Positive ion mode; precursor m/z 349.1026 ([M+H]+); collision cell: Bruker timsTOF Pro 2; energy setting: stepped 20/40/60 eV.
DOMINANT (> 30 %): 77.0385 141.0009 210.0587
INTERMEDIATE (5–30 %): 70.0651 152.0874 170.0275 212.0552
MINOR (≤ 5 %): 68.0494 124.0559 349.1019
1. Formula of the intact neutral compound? C17H17FN2O3S
2. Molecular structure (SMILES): C=CCN(CC(=O)Nc1cccc(F)c1)S(=O)(=O)c1ccccc1
3. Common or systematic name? N-(3-fluorophenyl)-2-[N-(prop-2-en-1-yl)benzenesulfonamido]acetamide
